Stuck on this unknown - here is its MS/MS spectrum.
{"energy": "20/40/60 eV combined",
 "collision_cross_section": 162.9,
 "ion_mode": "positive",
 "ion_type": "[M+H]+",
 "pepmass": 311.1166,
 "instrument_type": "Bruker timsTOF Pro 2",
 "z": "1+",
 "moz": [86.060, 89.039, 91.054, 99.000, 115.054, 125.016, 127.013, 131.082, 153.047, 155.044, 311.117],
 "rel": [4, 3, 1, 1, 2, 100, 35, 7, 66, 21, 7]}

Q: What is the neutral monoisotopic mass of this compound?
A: 310.1084
Q: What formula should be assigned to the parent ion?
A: C15H20ClN2O3+
Q: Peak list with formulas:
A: 153.047 C9H10Cl+; 131.082 C5H11N2O2+; 125.016 C7H6Cl+; 86.060 C4H8NO+
Q: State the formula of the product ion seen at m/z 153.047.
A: C9H10Cl+
Q: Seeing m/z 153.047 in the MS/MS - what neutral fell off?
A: C6H10N2O3
Q: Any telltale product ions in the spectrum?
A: 125.016 = chlorobenzyl
Q: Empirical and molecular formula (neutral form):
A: C15H19ClN2O3
Q: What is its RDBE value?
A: 7
Q: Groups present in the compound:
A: amide, benzene ring, morpholine, aryl chloride
Q: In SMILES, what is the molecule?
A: CC(C)(C(=O)N1CCOC(C(N)=O)C1)c1ccccc1Cl
Q: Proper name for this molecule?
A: 4-[2-(2-chlorophenyl)-2-methylpropanoyl]morpholine-2-carboxamide
